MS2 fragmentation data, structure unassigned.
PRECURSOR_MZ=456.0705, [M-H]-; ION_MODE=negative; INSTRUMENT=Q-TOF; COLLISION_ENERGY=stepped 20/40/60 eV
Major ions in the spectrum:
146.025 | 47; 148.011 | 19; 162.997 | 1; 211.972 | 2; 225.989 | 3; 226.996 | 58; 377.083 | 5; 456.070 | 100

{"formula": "C21H19N3O5S2", "smiles": "c12ccccc1C(=O)N(C(C(=O)Nc1nc3ccc(S(C)(=O)=O)cc3s1)C(C)C)C2=O"}
